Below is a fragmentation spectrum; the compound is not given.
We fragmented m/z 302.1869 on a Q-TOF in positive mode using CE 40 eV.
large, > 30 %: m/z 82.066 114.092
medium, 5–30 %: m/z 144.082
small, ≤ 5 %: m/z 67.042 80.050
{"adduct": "[M+H]+", "neutral_mass": "301.1790", "formula": "C17H23N3O2", "smiles": "c1cccc2[nH]cc(CCNC(=O)C3CC(OC)CN3C)c12"}
